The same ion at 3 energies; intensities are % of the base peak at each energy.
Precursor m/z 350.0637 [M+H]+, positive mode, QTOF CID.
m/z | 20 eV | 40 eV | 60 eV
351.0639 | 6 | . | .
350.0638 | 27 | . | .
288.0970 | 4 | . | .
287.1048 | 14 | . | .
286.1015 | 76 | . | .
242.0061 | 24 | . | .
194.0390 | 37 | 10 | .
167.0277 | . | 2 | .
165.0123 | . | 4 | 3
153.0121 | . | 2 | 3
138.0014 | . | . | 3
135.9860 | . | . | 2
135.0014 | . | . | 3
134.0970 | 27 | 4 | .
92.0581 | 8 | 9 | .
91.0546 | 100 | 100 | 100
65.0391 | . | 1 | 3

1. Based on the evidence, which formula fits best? C15H15N3O3S2
2. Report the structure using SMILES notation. CN(Cc1nc2ccsc2c(=O)[nH]1)S(=O)(=O)Cc1ccccc1
